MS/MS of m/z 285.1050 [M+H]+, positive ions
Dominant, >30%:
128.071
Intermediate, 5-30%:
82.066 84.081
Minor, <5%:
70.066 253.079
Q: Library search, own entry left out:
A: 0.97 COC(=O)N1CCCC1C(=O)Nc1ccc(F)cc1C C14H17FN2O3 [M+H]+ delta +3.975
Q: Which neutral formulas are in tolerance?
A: C13H14F2N2O3 (+1.7 ppm), C18H17ClO (+3.3 ppm), C8H15ClF2N6O (+4.7 ppm), C16H13FN2O2 (+5.7 ppm); 30 CHNOPSFCl formulas within 10 ppm
Q: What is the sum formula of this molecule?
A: C13H14F2N2O3
Q: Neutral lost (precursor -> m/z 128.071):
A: C7H5F2NO
Q: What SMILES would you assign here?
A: COC(=O)N1CCCC1C(=O)Nc1ccc(F)c(F)c1
Q: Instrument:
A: Bruker timsTOF Pro 2
Q: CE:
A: stepped 20/40/60 eV
